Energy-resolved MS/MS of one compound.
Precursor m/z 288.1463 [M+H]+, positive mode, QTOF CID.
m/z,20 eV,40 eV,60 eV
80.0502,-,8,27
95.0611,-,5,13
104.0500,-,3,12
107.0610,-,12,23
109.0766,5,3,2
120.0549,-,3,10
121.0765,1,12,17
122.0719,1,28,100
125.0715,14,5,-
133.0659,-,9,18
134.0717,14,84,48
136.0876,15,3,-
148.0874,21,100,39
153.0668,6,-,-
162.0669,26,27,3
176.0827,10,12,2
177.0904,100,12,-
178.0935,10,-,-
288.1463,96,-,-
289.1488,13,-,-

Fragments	176.0827 C9H10N3O+, 162.0669 C8H8N3O+, 148.0874 C8H10N3+, 136.0876 C7H10N3+, 134.0717 C7H8N3+, 125.0715 C6H9N2O+, 122.0719 C6H8N3+, 120.0549 C6H6N3+
Formula	C14H17N5O2
Smiles	n1(C)ncc(-c2cc(COc3cnn(CC)c3)on2)c1C
